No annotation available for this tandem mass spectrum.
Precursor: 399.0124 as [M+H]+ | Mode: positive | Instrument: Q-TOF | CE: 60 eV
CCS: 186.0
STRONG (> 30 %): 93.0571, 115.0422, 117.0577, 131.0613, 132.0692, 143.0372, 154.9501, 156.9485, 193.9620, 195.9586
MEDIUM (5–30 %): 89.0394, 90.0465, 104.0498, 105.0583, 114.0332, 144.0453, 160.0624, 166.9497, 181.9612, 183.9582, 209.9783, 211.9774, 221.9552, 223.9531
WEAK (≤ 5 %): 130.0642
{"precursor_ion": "C14H16BrN4O3S+", "formula": "C14H15BrN4O3S", "groups": "amide; sulfone; benzene ring; aryl bromide", "smiles": "CC1(NC(=O)c2cn(-c3cccc(Br)c3)nn2)CCS(=O)(=O)C1", "name": "1-(3-bromophenyl)-N-(3-methyl-1,1-dioxo-1lambda6-thiolan-3-yl)-1H-1,2,3-triazole-4-carboxamide"}
